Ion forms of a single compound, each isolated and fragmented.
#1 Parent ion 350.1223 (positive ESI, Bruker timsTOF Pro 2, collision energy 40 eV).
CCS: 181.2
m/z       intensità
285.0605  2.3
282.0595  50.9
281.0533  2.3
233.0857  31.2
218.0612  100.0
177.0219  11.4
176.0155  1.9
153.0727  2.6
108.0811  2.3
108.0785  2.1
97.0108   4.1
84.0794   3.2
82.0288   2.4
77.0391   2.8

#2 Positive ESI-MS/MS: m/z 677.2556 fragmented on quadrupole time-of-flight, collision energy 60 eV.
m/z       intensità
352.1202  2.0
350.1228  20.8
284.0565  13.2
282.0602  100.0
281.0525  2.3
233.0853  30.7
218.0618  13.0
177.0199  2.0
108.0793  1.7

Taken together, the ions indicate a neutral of 327.1331 from 350.1223 as [M+Na]+; 327.1332 from 677.2556 as [2M+Na]+.
{"formula": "C16H25NO2S2", "fragments": "from the [M+Na]+ precursor, 282.0595 C11H17NNaO2S2+; 233.0857 C11H16NNaOS+; 218.0612 C10H13NNaOS+; 177.0219 C7H8NNaOS+; 97.0108 C5H5S+", "smiles": "C1CCC(S(=O)CC(=O)NC(c2cccs2)C(C)(C)C)C1"}
